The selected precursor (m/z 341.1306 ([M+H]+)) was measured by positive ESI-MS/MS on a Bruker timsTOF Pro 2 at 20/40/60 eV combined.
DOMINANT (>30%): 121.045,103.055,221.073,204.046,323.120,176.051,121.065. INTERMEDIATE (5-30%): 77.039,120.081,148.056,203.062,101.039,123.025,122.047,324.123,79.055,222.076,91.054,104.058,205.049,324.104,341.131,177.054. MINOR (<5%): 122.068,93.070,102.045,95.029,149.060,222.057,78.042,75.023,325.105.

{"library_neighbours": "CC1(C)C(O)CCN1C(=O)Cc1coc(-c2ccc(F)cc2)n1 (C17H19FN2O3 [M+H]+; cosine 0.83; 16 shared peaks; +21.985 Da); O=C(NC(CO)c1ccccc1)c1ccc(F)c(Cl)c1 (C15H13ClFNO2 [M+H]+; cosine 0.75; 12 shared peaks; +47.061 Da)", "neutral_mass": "340.1223", "candidate_formulas": "C19H17FN2O3 (+2.9 ppm), C13H18FN6O2P (+6.0 ppm), C22H16N2O2 (+6.3 ppm); 71 CHNOPSFCl formulas within 10 ppm", "formula": "C19H17FN2O3", "smiles": "O=C(Cc1coc(-c2ccc(F)cc2)n1)NC(CO)c1ccccc1"}
